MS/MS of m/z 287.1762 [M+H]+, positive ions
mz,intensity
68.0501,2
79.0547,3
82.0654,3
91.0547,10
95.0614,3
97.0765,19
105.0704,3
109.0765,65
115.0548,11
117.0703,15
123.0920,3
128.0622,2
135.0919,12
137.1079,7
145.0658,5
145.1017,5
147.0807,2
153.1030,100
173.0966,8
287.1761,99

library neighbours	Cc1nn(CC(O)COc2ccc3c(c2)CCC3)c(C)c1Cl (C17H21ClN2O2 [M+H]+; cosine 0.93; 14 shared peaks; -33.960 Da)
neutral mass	286.1681
formula	C17H22N2O2
fragments	153.1030 C8H13N2O+, 135.0919 C8H11N2+, 117.0703 C9H9+, 109.0765 C6H9N2+, 97.0765 C5H9N2+
diagnostic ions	91.0547 = benzyl/tropylium
smiles	Cc1cc(C)n(CC(O)COc2ccc3c(c2)CCC3)n1
instrument	Bruker timsTOF Pro 2
collision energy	stepped 20/40/60 eV
ccs	171.7
